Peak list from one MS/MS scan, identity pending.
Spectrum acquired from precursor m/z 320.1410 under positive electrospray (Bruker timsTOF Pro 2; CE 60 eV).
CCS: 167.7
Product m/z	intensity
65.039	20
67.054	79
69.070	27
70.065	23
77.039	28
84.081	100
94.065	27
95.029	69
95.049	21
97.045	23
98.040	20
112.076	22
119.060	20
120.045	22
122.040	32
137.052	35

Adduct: [M+H]+
Neutral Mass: 319.1332
Precursor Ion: C16H19FN3O3+
Formula: C16H18FN3O3
Rdbe: 9
Smiles: O=C1CCCCC(Cc2nc(COc3ccccc3F)no2)N1
Name: 7-({3-[(2-fluorophenoxy)methyl]-1,2,4-oxadiazol-5-yl}methyl)azepan-2-one
